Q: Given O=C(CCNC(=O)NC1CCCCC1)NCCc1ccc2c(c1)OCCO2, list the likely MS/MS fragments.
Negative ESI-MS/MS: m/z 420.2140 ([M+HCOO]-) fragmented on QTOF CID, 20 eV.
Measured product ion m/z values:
> 30 %: m/z 420.2134 374.2075 [C20H28N3O4-] 249.1240 [C13H17N2O3-] 232.0974 [C13H14NO3-]
≤ 5 %: m/z 141.1044 [C7H13N2O-]
